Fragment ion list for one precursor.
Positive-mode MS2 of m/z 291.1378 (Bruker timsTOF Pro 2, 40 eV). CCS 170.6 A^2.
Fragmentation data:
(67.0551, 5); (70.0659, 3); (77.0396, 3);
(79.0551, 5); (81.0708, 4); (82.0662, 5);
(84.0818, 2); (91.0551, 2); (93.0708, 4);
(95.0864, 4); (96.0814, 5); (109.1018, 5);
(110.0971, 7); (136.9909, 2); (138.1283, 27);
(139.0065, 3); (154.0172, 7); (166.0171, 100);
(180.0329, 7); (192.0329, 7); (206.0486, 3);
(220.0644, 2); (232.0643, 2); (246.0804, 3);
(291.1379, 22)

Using [M+H]+, the arithmetic 291.1378 - 1.0073 gives 290.1305 Da for M.
28 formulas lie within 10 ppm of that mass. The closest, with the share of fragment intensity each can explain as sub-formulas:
C12H22N2O4S +1.7 ppm, 98%
C15H19ClN4 +2.4 ppm, 98%
C13H15FN6O +4.8 ppm, 97%
Parsimony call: C15H19ClN4 (+2.4 ppm, RDBE 8) beats C12H22N2O4S, which covers the fragments equally but needs more heteroatom kinds.
Fragment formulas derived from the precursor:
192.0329 C9H7ClN3+, loss of C6H13N
180.0329 C8H7ClN3+, loss of C7H13N
166.0171 C7H5ClN3+, loss of C8H15N
154.0172 C6H5ClN3+, loss of C9H15N
138.1283 C9H16N+, loss of C6H4ClN3
110.0971 C7H12N+, loss of C8H8ClN3
96.0814 C6H10N+, loss of C9H10ClN3
82.0662 C5H8N+, loss of C10H12ClN3
67.0551 C5H7+, loss of C10H13ClN4
Fragmentation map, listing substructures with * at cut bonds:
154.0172 *N(*)c1ncc(C#N)cc1Cl
138.1283 *CCCC(C*)C1CCNC1
The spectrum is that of 5-chloro-6-[3-(pyrrolidin-3-yl)piperidin-1-yl]pyridine-3-carbonitrile, C15H19ClN4, SMILES c1(C#N)cnc(N2CCCC(C3CCNC3)C2)c(Cl)c1.
